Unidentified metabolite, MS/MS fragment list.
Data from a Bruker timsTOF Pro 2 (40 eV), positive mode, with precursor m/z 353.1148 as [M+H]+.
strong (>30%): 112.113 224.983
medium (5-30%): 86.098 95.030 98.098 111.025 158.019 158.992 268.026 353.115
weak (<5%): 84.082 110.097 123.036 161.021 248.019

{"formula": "C14H19F3N2O3S", "smiles": "O=S(=O)(NCCN1CCCCC1)c1ccccc1OC(F)(F)F"}
